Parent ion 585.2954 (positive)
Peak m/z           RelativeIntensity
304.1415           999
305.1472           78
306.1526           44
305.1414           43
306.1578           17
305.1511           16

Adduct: [2M+Na]+
Formula: C17H19N3O
Fragments: 304.1415 C17H19N3NaO+
Instrument: Bruker timsTOF Pro 2
Collision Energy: 20/40/60 eV combined
Ccs: 247.7
